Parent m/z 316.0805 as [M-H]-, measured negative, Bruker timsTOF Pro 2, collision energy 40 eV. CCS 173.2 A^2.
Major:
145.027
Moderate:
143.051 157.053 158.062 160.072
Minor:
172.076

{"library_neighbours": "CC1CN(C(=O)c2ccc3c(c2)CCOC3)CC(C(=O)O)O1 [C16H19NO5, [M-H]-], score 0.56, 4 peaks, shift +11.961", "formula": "C14H14F3NO4", "fragments": "172.076 C11H10NO-, 158.062 C10H8NO-, 157.053 C10H7NO-, 145.027 C7H4F3-", "smiles": "O=C(O)CC1CN(C(=O)c2ccccc2C(F)(F)F)CCO1", "name": "2-{4-[2-(trifluoromethyl)benzoyl]morpholin-2-yl}acetic acid"}
